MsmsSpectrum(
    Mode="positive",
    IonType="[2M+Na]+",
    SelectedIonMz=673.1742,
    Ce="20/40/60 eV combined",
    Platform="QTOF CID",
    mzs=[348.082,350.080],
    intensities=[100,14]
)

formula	C14H19N3O2S2
